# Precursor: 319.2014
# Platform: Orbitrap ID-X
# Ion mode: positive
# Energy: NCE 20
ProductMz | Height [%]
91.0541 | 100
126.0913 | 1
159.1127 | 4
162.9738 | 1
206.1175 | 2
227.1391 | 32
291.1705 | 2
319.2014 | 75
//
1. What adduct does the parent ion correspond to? [M+H]+
2. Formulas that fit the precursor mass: C8H24F2N8O3 (+0.6 ppm), C18H26N2O3 (-0.7 ppm), C11H26N8OS (-2.8 ppm), C13H26F4N2O2 (+3.4 ppm), C15H27FN2O4 (-4.3 ppm); 10 CHNOPSFCl formulas within 5 ppm
3. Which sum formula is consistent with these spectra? C18H26N2O3
4. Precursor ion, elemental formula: C18H27N2O3+
5. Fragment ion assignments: 227.1391 C11H19N2O3+; 159.1127 C7H15N2O2+; 91.0541 C7H7+
6. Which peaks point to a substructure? 91.0541 = benzyl/tropylium
7. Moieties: amide; tertiary amine; benzene ring
8. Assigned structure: O=C(COCc1ccccc1)N1CCCN(C2CCOC2)CC1
